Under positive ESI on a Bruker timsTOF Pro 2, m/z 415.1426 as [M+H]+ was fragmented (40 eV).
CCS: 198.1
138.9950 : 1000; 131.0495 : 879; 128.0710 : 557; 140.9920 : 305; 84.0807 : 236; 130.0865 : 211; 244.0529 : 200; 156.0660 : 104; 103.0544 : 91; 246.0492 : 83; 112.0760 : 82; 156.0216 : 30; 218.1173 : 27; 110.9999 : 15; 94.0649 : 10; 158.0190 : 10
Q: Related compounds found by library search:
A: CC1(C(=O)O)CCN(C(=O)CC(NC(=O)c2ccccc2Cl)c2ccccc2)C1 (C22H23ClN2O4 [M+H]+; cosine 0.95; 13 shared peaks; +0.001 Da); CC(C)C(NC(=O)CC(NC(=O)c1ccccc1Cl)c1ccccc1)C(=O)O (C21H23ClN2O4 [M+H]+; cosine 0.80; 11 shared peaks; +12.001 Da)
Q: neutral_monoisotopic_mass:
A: 414.1346
Q: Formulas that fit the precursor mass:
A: C22H23ClN2O4 (+1.7 ppm), C13H24F2N6O3S2 (+8.2 ppm), C12H24ClF5N6S (-9.3 ppm); 190 CHNOPSFCl formulas within 10 ppm
Q: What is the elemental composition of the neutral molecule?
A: C22H23ClN2O4
Q: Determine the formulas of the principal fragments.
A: 138.9950 C7H4ClO+; 131.0495 C9H7O+; 130.0865 C6H12NO2+; 128.0710 C6H10NO2+; 84.0807 C5H10N+
Q: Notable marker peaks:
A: 84.0807 = tetrahydropyridinium (piperidine type)
Q: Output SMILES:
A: O=C(NC(CC(=O)N1CCCC(C(=O)O)C1)c1ccccc1)c1ccccc1Cl
Q: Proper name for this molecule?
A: 1-{3-[(2-chlorophenyl)formamido]-3-phenylpropanoyl}piperidine-3-carboxylic acid
